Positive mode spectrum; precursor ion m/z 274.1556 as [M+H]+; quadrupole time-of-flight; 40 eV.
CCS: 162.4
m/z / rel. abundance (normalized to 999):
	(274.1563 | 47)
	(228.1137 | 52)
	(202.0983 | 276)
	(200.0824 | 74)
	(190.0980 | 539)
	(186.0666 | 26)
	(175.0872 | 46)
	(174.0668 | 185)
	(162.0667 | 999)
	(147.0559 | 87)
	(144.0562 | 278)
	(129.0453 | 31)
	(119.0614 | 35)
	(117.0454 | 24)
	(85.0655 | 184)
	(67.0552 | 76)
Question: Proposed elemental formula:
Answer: C15H19N3O2
Question: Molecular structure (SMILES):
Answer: CCn1c(=O)c(NCC2CCCO2)nc2ccccc21
